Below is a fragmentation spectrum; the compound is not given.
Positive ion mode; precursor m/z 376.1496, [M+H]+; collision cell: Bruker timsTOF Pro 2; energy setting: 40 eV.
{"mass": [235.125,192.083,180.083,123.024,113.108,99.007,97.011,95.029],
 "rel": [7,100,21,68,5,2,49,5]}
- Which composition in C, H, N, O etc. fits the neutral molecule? C19H22FN3O2S
- In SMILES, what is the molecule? O=C(CN1CCCN(C(=O)c2ccc(F)cc2)CC1)NCc1cccs1
